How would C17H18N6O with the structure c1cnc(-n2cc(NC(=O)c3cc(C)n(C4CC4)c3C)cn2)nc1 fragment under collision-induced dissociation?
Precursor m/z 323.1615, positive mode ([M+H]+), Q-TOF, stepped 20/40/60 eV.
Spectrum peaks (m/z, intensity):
# s 30-100%
162.0919
# m 5-30%
323.1618, 136.1127, 121.0527, 120.0450
# w 0-5%
91.0546, 77.0390, 134.0967, 94.0654, 93.0575
